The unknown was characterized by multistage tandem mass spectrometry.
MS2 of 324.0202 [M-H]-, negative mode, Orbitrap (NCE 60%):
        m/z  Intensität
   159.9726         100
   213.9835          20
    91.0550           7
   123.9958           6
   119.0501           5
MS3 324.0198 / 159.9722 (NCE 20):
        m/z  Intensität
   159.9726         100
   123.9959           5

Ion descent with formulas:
C15H12Cl2NO3-, minus C9H8O3 gives C6H4Cl2N-
Question: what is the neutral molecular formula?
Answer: C15H13Cl2NO3
Question: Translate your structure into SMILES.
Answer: O=C(O)C1C2C=CC(C2)C1C(=O)Nc1ccc(Cl)c(Cl)c1
